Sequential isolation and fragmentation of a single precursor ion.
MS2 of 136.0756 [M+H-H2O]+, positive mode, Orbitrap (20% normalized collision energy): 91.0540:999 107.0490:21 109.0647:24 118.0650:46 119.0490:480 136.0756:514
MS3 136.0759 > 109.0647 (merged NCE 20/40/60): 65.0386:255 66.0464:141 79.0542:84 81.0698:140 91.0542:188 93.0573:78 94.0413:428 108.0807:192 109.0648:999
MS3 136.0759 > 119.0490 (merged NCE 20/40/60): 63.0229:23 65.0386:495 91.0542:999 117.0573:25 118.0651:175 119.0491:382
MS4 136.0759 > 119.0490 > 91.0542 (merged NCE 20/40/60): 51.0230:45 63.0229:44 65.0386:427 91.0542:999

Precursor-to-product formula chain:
C8H10NO+ -(CHN)-> C7H9O+
C8H10NO+ -(H3N)-> C8H7O+ -(CO)-> C7H7+
formula	C8H11NO2
smiles	NCC(O)c1ccc(O)cc1
name	Octopamine
